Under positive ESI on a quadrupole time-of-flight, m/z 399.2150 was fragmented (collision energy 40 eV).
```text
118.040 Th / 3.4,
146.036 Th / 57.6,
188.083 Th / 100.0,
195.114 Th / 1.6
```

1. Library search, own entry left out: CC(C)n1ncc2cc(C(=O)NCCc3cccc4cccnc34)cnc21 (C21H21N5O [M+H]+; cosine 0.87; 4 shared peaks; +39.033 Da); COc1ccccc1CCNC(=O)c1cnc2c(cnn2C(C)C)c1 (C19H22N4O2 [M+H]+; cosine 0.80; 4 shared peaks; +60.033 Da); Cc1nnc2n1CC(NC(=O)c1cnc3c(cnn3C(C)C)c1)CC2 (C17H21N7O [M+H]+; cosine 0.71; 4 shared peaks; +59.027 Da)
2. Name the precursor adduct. [M+H]+
3. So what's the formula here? C20H26N6O3
4. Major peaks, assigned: 188.083 C10H10N3O+; 146.036 C7H4N3O+; 118.040 C6H4N3+
5. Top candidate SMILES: CC(C)n1ncc2cc(C(=O)NCCCN3C(=O)NC4(CCCC4)C3=O)cnc21
6. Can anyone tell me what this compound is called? N-(3-{2,4-dioxo-1,3-diazaspiro[4.4]nonan-3-yl}propyl)-1-(propan-2-yl)-1H-pyrazolo[3,4-b]pyridine-5-carboxamide
